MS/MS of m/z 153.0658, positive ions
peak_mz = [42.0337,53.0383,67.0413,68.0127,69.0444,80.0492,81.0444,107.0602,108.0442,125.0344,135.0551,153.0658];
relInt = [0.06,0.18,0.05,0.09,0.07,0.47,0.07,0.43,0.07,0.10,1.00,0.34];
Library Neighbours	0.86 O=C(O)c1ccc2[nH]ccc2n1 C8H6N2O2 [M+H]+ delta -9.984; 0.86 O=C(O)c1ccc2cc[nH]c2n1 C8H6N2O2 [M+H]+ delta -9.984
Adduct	[M+H]+
Neutral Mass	152.0586
Formula	C7H8N2O2
Precursor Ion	C7H9N2O2+
Fragments	135.0551 C7H7N2O+; 125.0344 C5H5N2O2+; 107.0602 C6H7N2+
Smiles	O=C(O)c1cn[nH]c1C1CC1
Instrument	Orbitrap ID-X
Collision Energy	merged NCE 20/30/60
